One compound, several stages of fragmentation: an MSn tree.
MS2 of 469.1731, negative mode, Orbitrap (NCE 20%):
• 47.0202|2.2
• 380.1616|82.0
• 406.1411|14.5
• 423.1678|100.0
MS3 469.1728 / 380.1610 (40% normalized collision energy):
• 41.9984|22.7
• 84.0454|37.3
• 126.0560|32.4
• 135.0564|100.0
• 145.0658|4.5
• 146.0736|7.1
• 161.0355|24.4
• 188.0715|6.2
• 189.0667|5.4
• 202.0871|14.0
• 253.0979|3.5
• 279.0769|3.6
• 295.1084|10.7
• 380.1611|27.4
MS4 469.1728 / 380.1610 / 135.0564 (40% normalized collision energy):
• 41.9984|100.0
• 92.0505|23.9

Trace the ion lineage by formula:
C23H25N4O7-, minus C2H3NO3 gives C21H22N3O4-, minus C14H15NO3 gives C7H7N2O-
Ionized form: [M+HCOO]-
MolecularFormula: C22H24N4O5
Write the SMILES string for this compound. COc1ccc(C2C(C(=O)Nc3cccc(C(=O)NC(N)=O)c3)CCC(=O)N2C)cc1
